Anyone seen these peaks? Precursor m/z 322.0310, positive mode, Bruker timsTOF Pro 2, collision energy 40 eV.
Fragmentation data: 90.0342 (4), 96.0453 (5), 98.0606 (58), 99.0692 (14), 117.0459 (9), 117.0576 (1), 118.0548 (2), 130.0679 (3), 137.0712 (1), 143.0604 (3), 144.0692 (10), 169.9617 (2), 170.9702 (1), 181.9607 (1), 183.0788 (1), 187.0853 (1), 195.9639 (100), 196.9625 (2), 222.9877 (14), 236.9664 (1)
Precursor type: [M+H]+. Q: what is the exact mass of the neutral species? 321.0225. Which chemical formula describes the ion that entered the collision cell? C12H13BrN5O+. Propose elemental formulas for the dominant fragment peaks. 98.0606 C5H8NO+, 96.0453 C5H6NO+. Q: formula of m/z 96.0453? C5H6NO+. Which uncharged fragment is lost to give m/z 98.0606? C7H5BrN4. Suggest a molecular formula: C12H12BrN5O. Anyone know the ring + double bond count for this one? 9. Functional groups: lactam, pyridine, aryl bromide. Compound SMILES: O=C1C(n2cc(-c3cncc(Br)c3)nn2)CCN1C.
